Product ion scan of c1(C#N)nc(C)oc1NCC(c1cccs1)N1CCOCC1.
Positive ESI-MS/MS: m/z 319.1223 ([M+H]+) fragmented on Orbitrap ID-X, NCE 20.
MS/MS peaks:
88.0755 / 42 C4H10NO+
136.0215 / 8 C7H6NS+
148.0215 / 6 C8H6NS+
163.0324 / 37 C8H7N2S+
191.0273 / 100
232.0541 / 4 C11H10N3OS+
319.1223 / 2 C15H19N4O2S+
